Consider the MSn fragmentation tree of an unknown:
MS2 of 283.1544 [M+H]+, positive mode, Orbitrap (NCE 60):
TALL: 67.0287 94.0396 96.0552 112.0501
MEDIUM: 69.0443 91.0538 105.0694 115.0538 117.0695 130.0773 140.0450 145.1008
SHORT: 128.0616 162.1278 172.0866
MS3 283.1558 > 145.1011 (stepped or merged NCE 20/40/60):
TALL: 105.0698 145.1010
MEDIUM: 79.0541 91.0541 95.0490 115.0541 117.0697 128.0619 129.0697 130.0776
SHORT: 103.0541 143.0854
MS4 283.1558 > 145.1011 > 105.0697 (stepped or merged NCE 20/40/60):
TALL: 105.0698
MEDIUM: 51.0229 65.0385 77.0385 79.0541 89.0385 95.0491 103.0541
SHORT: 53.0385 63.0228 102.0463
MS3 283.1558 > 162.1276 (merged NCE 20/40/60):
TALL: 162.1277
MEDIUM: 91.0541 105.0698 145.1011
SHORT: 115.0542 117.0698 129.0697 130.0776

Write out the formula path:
C16H19N4O+ -(C5H6N4O)-> C11H13+ -(C3H4)-> C8H9+
C16H19N4O+ -(C5H3N3O)-> C11H16N+
- MolecularFormula: C16H18N4O
- SMILES: c1cnc(N)c(C(=O)N2CCC(c3ccccc3C)C2)n1
- Structure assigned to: 3-[3-(2-methylphenyl)pyrrolidine-1-carbonyl]pyrazin-2-amine
